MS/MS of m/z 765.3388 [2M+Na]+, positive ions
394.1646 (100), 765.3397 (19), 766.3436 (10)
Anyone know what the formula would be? C22H21N5O. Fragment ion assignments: 394.1646 C22H21N5NaO+. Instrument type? Bruker timsTOF Pro 2. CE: 20 eV. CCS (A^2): 282.2.
